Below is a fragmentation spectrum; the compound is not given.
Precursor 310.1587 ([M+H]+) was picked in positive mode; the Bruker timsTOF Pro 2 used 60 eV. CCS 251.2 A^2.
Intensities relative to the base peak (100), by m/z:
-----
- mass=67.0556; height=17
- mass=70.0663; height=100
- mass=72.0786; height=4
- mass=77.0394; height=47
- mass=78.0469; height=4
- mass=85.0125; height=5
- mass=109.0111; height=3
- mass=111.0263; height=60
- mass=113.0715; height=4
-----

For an [M+H]+ ion, the uncharged species has mass 310.1587 - 1.0073 = 309.1514 Da.
Taking C15H23N3O2S from the 27 candidates at 10 ppm (+1.1 ppm error, RDBE 6).
Main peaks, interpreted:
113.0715 C5H9N2O+, loss of C10H15NOS
111.0263 C6H7S+, loss of C9H17N3O2
109.0111 C6H5S+, loss of C9H19N3O2
85.0125 C4H5S+, loss of C11H19N3O2
70.0663 C4H8N+, loss of C11H16N2O2S; pyrrolinium (proline/pyrrolidine immonium)
67.0556 C5H7+, loss of C10H17N3O2S
Pieces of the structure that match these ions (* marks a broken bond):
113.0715 *C1CCCN1C(N)=O
111.0263 *CCc1cccs1
109.0111 *CCc1cccs1
85.0125 *c1cccs1
Our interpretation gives (2S)-N2-propyl-N2-[2-(thiophen-2-yl)ethyl]pyrrolidine-1,2-dicarboxamide (C15H23N3O2S): CCCN(CCc1cccs1)C(=O)C1CCCN1C(N)=O
